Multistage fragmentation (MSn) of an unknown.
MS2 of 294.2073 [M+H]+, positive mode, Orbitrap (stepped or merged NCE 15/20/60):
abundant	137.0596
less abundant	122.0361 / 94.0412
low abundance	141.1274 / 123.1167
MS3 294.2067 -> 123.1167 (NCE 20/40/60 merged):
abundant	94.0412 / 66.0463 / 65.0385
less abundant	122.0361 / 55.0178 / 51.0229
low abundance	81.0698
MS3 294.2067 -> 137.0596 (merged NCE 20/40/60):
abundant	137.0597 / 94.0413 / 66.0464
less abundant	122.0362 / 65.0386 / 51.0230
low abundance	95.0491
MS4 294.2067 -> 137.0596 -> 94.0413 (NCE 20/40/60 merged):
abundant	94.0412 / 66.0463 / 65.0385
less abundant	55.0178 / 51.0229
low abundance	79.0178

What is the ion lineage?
C17H28NO3+ -(C8H13NO3)-> C9H15+
C17H28NO3+ -(C9H19NO)-> C8H9O2+ -(C2H3O)-> C6H6O+
Which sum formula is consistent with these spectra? C17H27NO3. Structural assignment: O(C)c1cc(CNC(=O)CCCCCCCC)ccc1O. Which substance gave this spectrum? Nonivamide.
